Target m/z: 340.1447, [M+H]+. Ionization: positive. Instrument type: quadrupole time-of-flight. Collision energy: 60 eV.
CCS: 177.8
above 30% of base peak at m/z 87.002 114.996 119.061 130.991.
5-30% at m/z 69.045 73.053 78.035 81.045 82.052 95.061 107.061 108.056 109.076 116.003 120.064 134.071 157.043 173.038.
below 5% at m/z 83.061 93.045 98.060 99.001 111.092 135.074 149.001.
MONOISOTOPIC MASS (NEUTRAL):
339.1365
Which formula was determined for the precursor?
C14H22N5O3S+
What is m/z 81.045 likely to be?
C4H5N2+
Determine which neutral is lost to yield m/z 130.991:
C11H19N3O
Identify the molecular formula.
C14H21N5O3S
Structural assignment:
c1c(S(=O)(=O)N2CC(OC)CC2c2ncc[nH]2)ncn1C(C)C
What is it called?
4-{[(4R)-2-(1H-imidazol-2-yl)-4-methoxypyrrolidin-1-yl]sulfonyl}-1-(propan-2-yl)-1H-imidazole
